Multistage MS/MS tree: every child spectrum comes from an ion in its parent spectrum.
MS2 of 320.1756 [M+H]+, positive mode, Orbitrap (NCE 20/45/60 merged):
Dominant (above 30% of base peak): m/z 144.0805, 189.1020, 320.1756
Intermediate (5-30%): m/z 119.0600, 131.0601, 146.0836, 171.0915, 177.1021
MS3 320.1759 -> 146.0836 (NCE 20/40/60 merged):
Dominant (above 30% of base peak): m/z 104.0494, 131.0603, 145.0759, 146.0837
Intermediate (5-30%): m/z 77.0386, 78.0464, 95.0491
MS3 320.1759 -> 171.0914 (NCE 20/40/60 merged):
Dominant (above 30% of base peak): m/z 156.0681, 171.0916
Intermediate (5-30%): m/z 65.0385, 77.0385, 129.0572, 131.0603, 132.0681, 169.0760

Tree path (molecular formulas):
C20H22N3O+ -(C11H12NO)-> C9H10N2+
C20H22N3O+ -(C9H11NO)-> C11H11N2+
{"formula": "C20H21N3O", "smiles": "c1cccc2c(Cc3nc4ccccc4n3CC(C)O)c(C)[nH]c12"}
